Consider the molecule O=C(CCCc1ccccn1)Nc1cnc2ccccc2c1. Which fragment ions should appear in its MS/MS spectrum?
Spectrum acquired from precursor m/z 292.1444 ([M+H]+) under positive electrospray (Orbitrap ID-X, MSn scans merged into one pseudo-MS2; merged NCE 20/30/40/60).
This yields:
{51.023, 0.02} <C4H3+>|{65.038, 0.09}|{78.034, 0.05} <C5H4N+>|{91.054, 0.03} <C7H7+>|{92.049, 0.08} <C6H6N+>|{93.057, 0.05} <C6H7N+>|{96.044, 0.07}|{110.060, 0.25}|{118.065, 0.02} <C8H8N+>|{120.081, 1.00} <C8H10N+>|{128.049, 0.02} <C9H6N+>|{145.076, 0.11} <C9H9N2+>|{148.075, 0.90} <C9H10NO+>|{292.145, 0.10} <C18H18N3O+>
